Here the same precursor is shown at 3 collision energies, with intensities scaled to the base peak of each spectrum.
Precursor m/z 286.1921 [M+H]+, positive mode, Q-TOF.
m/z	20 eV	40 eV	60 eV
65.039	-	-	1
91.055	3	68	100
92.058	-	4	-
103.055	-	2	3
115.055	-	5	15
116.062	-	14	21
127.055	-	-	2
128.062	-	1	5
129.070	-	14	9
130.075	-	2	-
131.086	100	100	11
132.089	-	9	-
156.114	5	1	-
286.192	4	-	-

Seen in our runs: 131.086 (C10H11+) tops the low-energy scan, 91.055 (C7H7+) tops the high-energy scan.
Formula: C17H23N3O
Name: (3aR,7aS)-1-methyl-5-(2-methyl-3-phenylprop-2-en-1-yl)-octahydro-1H-imidazo[4,5-c]pyridin-2-one
Smiles: CC(=Cc1ccccc1)CN1CCC2C(C1)NC(=O)N2C
